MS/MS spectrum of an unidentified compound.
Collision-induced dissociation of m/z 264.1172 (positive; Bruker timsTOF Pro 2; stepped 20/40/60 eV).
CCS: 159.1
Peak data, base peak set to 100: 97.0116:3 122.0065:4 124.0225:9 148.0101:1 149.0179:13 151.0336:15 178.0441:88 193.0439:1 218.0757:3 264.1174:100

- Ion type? [M+H]+
- Which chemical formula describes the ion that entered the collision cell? C13H18N3OS+
- Label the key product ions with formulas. 178.0441 C8H8N3S+; 151.0336 C7H7N2S+; 149.0179 C7H5N2S+
- To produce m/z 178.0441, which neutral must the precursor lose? C5H10O
- Molecular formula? C13H17N3OS
- What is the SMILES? CCOC1(C)CN(c2ncnc3scc(C)c23)C1
